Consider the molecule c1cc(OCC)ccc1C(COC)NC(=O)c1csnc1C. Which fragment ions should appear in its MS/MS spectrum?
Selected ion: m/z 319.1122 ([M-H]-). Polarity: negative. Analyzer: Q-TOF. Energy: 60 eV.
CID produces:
98.0072 100 C4H4NS-
118.0305 89
161.0068 25
71.9911 22
187.0098 8
98.9909 8
120.0459 6
186.0008 5
CCS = 183.2
